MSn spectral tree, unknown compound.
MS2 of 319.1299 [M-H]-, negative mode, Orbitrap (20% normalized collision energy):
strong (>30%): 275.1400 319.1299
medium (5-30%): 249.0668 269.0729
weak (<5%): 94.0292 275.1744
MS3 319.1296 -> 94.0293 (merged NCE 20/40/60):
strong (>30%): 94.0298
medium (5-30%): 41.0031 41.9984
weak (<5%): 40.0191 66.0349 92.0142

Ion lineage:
C16H19N2O5- -(C11H15NO4)-> C5H4NO-
{"formula": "C16H20N2O5", "smiles": "O=C(O)C1CCCN(C(=O)c2ccnc(OC3CCOC3)c2)C1"}
